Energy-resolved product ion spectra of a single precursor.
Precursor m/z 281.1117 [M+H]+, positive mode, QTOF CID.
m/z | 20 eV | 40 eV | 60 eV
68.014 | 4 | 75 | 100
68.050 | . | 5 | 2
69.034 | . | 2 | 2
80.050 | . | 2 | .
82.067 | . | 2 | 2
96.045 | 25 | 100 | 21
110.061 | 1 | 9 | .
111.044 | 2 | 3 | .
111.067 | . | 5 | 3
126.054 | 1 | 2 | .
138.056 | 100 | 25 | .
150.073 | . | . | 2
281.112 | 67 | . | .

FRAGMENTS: 138.056 C7H8NO2+, 96.045 C5H6NO+
FORMULA: C11H15F3N2O3
SMILES: CCc1noc(C)c1C(=O)NCC(C)(O)C(F)(F)F
